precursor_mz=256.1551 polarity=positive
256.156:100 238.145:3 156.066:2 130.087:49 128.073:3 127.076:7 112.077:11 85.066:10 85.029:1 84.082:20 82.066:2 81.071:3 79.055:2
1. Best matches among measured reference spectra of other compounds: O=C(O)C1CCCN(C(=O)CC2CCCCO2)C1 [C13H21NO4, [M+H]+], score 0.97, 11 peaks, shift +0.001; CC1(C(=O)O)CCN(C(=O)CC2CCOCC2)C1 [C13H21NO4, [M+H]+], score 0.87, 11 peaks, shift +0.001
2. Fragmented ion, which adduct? [M+H]+
3. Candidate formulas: C10H22FNO5 (-1.5 ppm), C13H21NO4 (+3.0 ppm), C14H22FNS (+8.3 ppm), C13H22ClN3 (-9.4 ppm); 9 CHNOPSFCl formulas within 10 ppm
4. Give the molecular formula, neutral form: C13H21NO4
5. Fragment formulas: 238.145 C13H20NO3+, 130.087 C6H12NO2+, 128.073 C6H10NO2+, 127.076 C7H11O2+, 112.077 C6H10NO+, 85.066 C5H9O+, 84.082 C5H10N+, 81.071 C6H9+
6. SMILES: CC1(C(=O)O)CCN(C(=O)CC2CCCCO2)C1
7. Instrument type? Bruker timsTOF Pro 2
8. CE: stepped 20/40/60 eV
9. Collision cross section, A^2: 156.9
